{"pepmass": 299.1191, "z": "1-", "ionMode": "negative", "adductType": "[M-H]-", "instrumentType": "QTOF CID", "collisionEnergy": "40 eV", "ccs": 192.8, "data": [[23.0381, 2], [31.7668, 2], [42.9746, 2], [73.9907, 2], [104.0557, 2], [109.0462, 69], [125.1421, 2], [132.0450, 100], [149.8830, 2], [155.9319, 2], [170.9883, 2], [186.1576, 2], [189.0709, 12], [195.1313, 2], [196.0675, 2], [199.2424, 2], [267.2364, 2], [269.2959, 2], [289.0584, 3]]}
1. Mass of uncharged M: 300.1274
2. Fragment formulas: 132.0450 C8H6NO-, 109.0462 C7H6F-
3. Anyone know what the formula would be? C17H17FN2O2
4. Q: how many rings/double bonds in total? 10
5. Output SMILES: CNC(=O)c1cccc(NC(=O)c2cc(F)ccc2C)c1C
